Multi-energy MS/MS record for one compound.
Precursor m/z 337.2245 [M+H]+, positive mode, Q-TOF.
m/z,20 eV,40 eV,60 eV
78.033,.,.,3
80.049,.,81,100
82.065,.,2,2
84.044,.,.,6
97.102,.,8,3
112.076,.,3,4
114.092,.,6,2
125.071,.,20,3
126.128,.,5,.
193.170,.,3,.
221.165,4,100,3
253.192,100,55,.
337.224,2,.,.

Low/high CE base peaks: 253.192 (C14H25N2O2+) / 80.049 (C5H6N+).
Which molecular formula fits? C17H28N4O3
Tentative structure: COC1CC(c2nnc(C)o2)N(CC(=O)NCC2CCCCC2)C1
